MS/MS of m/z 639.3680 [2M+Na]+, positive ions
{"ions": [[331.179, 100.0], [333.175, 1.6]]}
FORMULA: C20H24N2O
FRAGMENTS: 331.179 C20H24N2NaO+
INSTRUMENT: Bruker timsTOF Pro 2
COLLISION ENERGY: 20 eV
CCS: 249.9
